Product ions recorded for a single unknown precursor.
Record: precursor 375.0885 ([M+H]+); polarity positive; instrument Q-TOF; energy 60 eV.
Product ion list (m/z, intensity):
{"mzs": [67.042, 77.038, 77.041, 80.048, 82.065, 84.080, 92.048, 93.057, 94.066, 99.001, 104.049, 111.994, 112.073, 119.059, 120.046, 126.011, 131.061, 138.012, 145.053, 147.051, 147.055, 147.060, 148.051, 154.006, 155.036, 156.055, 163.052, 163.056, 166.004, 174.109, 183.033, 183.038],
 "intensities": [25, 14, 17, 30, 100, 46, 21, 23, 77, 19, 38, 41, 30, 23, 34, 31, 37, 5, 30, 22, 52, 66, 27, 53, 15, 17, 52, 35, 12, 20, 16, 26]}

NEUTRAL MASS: 374.0816
PRECURSOR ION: C14H20ClN4O4S+
FRAGMENTS: 147.060 C5H11N2OS+, 94.066 C6H8N+, 82.065 C5H8N+
DIAGNOSTIC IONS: 84.080 = tetrahydropyridinium (piperidine type)
FORMULA: C14H19ClN4O4S
RDBE: 7
GROUPS: amide, sulfonamide, benzene ring, piperidine, aryl chloride
SMILES: CNC(=O)c1cc(NC(=O)C2CCN(S(N)(=O)=O)CC2)ccc1Cl
